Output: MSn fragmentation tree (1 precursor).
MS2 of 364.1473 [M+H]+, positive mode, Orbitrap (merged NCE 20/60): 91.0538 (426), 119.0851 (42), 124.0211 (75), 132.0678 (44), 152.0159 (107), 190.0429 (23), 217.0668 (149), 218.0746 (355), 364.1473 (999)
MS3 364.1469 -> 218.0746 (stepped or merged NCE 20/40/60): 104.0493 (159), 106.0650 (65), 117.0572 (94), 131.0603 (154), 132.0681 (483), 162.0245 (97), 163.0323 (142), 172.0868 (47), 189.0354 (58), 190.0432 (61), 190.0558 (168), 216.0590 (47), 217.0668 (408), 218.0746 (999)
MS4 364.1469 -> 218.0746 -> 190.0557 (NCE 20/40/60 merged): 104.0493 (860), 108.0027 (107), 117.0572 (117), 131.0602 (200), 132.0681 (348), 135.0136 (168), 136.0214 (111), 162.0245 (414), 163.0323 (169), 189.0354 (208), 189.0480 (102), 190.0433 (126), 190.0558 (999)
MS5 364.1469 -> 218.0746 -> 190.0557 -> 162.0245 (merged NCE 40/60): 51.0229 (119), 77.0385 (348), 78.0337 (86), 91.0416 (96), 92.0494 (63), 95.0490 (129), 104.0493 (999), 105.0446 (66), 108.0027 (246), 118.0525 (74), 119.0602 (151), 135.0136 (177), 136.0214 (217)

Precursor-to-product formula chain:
C21H22N3OS+ -(C10H10O)-> C11H12N3S+ -(CH2N)-> C10H10N2S+ -(C2H4)-> C8H6N2S+
- Deduce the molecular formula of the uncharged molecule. C21H21N3OS
- Output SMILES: C1CSc2nc(-c3cccc(NC(=O)C(CC)c4ccccc4)c3)cn21
